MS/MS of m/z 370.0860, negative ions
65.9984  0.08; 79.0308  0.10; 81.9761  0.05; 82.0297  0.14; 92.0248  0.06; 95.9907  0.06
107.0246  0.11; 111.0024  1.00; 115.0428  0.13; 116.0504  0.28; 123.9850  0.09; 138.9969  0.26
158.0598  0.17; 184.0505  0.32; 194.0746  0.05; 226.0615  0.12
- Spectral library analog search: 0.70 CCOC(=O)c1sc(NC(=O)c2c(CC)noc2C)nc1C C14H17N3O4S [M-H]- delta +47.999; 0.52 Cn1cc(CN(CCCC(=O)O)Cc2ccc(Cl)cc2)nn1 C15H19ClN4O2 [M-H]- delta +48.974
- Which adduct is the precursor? [M-H]-
- Candidate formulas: C19H18FN3S2 (+1.8 ppm), C18H17N3O4S (-1.9 ppm), C11H14FN9O3S (+2.3 ppm), C10H21F4N3O3S2 (-7.5 ppm); 127 CHNOPSFCl formulas within 10 ppm
- Suggest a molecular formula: C18H17N3O4S
- For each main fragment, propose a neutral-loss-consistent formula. 138.9969 C5H3N2OS-; 116.0504 C8H6N-; 115.0428 C8H5N-; 111.0024 C4H3N2S-; 82.0297 C4H4NO-
- Deduced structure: CCOC(=O)c1sc(NC(=O)c2c(-c3ccccc3)noc2C)nc1C
- Which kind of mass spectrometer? Bruker timsTOF Pro 2
- CE: 60 eV
- Collision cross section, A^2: 193.4
